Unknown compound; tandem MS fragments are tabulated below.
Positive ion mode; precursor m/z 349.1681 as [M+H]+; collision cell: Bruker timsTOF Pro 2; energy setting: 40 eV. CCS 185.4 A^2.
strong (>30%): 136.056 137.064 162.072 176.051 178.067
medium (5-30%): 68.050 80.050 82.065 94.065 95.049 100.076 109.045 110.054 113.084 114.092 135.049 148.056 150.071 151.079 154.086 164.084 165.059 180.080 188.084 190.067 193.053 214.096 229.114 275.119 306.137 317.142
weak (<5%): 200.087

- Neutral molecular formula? C17H21FN4O3
- Note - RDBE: 9
- What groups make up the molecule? amide; methoxy; benzene ring; pyrrolidine; aryl fluoride
- SMILES: C(OC)C1CC(OC)CN1C(=O)c1cn(-c2cc(C)cc(F)c2)nn1
- State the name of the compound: 1-(3-fluoro-5-methylphenyl)-4-[(2S,4S)-4-methoxy-2-(methoxymethyl)pyrrolidine-1-carbonyl]-1H-1,2,3-triazole
